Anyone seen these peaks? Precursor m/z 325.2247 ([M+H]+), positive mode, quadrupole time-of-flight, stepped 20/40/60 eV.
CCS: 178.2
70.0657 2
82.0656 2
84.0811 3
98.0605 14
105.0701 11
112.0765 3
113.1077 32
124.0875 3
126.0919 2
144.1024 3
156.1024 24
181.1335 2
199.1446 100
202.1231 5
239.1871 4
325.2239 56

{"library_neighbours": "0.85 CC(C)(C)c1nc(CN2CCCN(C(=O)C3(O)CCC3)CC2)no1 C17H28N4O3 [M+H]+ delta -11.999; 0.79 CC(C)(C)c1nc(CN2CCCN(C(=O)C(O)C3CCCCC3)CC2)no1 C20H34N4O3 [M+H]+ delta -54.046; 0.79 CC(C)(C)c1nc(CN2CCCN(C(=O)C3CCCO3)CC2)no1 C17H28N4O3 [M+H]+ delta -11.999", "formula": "C16H28N4O3", "precursor_ion": "C16H29N4O3+", "name": "1-{4-[(5-tert-butyl-1,2,4-oxadiazol-3-yl)methyl]-1,4-diazepan-1-yl}-2-hydroxy-2-methylpropan-1-one", "smiles": "CC(C)(O)C(=O)N1CCCN(Cc2noc(C(C)(C)C)n2)CC1"}
